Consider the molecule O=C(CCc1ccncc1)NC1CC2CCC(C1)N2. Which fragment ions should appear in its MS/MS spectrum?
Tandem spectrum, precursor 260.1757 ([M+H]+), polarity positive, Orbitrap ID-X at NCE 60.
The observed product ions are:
Ion m/z,Relative intensity,annotation
67.054,0.13,C5H7+
82.065,0.09,C5H8N+
91.054,0.19,C7H7+
93.070,0.19,C7H9+
95.049,0.11,C6H7O+
106.065,1.00,C7H8N+
110.096,0.09,C7H12N+
134.060,0.08,C8H8NO+
